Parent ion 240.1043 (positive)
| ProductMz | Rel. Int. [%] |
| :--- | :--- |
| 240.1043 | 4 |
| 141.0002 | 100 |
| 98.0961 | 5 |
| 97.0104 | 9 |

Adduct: [M+H]+
Formula: C12H17NO2S
Fragments: 141.0002 C6H5O2S+; 98.0961 C6H12N+; 97.0104 C5H5S+
Smiles: CC1CCCCN1Cc1ccc(C(=O)O)s1
Instrument: Orbitrap ID-X
Collision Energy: NCE 30
